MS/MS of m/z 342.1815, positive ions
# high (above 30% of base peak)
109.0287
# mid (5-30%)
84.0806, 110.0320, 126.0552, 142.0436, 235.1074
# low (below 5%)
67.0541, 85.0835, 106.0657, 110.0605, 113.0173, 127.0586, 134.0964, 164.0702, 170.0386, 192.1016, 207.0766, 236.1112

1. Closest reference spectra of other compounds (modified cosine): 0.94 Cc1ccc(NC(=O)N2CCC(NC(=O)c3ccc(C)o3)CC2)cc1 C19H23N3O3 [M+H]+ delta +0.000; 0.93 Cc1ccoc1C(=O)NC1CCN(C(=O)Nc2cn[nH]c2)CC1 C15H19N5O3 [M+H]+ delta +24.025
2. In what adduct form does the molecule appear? [M+H]+
3. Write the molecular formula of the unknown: C19H23N3O3
4. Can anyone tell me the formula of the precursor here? C19H24N3O3+
5. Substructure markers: 84.0806 = tetrahydropyridinium (piperidine type)
6. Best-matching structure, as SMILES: Cc1ccc(NC(=O)N2CCC(NC(=O)c3occc3C)CC2)cc1
7. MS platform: Bruker timsTOF Pro 2
8. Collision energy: 40 eV
9. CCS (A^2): 185.1
